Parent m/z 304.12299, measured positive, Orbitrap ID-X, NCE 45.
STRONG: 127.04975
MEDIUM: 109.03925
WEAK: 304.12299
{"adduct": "[M+H]+", "formula": "C14H17N5OS", "smiles": "Cn1cnc(C(=O)N2CC3CN(c4nccs4)CC3C2)c1"}
